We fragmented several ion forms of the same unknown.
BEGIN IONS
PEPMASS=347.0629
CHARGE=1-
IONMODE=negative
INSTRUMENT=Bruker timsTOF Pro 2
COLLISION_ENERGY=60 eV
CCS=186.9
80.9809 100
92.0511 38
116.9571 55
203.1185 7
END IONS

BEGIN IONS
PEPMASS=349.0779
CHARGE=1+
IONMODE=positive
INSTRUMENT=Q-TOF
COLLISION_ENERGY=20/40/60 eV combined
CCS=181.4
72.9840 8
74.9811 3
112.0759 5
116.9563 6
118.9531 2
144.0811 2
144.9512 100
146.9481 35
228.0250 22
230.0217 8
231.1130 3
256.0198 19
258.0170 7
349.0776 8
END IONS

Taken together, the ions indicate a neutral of 348.0702 from 347.0629 as [M-H]-; 348.0706 from 349.0779 as [M+H]+.
FORMULA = C17H17ClN2O2S
FRAGMENTS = from the [M-H]- precursor, 203.1185 C12H15N2O-; 116.9571 C4H2ClS-; 92.0511 C6H6N-; 80.9809 C4HS-
SMILES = O=C(Nc1ccccc1)C1CCN(C(=O)c2ccc(Cl)s2)CC1
